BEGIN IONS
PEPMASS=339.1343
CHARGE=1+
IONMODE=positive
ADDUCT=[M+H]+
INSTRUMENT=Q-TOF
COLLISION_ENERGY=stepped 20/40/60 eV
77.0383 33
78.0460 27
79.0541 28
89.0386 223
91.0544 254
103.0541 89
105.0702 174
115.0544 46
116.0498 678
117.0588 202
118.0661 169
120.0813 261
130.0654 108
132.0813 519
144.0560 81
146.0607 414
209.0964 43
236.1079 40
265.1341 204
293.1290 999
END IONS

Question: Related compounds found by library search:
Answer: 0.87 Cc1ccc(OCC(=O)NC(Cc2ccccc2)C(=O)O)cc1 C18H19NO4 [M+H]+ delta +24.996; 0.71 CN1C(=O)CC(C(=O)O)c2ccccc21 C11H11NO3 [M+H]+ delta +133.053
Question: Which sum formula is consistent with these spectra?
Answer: C19H18N2O4
Question: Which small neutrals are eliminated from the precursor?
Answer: CH2O2 (formic acid (or H2O + CO)) to 293.1290
Question: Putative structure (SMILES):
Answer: N#CCc1ccc(OCC(=O)NC(Cc2ccccc2)C(=O)O)cc1
Question: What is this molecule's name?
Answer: 2-{2-[4-(cyanomethyl)phenoxy]acetamido}-3-phenylpropanoic acid
